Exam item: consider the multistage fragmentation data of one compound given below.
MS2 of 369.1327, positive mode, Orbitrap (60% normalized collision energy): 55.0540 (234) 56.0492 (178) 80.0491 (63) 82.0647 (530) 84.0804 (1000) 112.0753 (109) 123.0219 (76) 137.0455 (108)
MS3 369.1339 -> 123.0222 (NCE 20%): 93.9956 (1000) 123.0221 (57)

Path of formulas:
C14H21N6O4S+ -(C12H14N4O2)-> C2H7N2O2S+
Question: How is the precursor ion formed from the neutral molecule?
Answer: [M+H]+
Question: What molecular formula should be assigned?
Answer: C14H20N6O4S
Question: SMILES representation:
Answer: CCOc1cnc(-c2noc(C3CCN(S(=O)(=O)NC)CC3)n2)cn1
